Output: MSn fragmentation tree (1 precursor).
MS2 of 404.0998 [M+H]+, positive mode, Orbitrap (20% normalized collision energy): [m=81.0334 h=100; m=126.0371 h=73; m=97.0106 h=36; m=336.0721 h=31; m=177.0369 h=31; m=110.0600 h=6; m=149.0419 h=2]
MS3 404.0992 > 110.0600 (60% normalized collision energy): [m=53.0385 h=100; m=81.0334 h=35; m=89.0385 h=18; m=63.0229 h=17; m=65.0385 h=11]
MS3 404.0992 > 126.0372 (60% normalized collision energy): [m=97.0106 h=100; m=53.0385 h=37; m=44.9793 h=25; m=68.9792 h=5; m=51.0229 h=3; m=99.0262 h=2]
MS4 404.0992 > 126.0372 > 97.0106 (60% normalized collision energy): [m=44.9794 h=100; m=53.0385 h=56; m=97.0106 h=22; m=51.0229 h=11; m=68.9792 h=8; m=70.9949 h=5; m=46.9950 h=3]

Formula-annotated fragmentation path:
C20H22NO4S2+ -(C14H14O3S2)-> C6H8NO+
C20H22NO4S2+ -(C14H14O4S)-> C6H8NS+ -(CH3N)-> C5H5S+
1. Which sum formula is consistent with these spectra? C20H21NO4S2
2. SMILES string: CS(=O)(=O)c1ccc(CCC(=O)N(Cc2ccsc2)Cc2ccco2)cc1
